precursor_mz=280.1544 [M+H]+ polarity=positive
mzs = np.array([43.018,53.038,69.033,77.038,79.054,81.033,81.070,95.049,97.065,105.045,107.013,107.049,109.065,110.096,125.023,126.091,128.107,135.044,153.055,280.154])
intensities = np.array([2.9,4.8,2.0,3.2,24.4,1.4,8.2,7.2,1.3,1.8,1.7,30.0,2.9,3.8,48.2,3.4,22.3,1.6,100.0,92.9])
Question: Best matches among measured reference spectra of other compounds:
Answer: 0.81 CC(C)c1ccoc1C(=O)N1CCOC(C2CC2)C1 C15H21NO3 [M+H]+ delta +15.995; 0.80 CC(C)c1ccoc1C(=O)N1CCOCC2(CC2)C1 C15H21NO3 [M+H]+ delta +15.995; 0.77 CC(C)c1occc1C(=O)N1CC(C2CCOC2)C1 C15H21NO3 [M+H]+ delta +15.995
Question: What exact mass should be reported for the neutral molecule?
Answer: 279.1471
Question: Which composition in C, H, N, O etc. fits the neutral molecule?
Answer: C15H21NO4
Question: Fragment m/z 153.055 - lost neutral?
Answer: C7H13NO
Question: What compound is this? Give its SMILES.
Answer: CCc1oc(C(=O)O)cc1CN1CCCC2OCCC21
Question: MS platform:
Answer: Orbitrap ID-X
Question: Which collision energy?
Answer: stepped or merged NCE 15/20/60
